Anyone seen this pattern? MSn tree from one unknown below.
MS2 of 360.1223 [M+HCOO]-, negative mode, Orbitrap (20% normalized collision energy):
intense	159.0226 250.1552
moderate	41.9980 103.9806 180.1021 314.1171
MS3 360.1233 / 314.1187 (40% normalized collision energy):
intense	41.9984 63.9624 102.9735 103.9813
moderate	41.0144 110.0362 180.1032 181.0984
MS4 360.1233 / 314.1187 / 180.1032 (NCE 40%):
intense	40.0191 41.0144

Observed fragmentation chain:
C14H22N3O6S-, minus CH2O2 gives C13H20N3O4S-, minus C3H6N2O2S gives C10H14NO2-
- Predicted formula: C13H21N3O4S
- Propose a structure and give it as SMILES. CC1CCC(O)(c2nc(CS(=O)(=O)NC3CC3)no2)CC1
